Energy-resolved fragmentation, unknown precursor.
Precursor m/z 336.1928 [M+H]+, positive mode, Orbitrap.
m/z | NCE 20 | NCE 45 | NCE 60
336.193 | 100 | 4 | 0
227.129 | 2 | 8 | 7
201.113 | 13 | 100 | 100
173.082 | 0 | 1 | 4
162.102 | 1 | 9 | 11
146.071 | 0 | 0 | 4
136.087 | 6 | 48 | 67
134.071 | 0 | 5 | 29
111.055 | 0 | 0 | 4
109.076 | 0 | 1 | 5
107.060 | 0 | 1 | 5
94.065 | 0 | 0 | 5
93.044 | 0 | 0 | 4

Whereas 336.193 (C18H22N7+) is the most intense fragment under gentle conditions, 201.113 (C11H13N4+) prevails under harsh ones.
{"fragments": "201.113 C11H13N4+; 162.102 C9H12N3+; 136.087 C7H10N3+; 134.071 C7H8N3+", "formula": "C18H21N7", "smiles": "c1(C)ccnc(N2CCN(c3nccn4nc(C5CC5)cc34)CC2)n1"}
